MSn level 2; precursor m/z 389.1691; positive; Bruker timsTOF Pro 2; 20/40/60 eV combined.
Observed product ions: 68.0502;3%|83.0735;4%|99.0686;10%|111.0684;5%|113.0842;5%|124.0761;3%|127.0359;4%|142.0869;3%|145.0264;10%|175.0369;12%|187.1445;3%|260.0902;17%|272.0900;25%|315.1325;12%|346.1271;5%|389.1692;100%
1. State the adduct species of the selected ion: [M+H]+
2. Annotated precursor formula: C18H24F3N2O4+
3. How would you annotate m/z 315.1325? C15H18F3N2O2+
4. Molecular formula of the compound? C18H23F3N2O4
5. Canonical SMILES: CCOC(=O)CN1CCCN(C(=O)COc2cccc(C(F)(F)F)c2)CC1
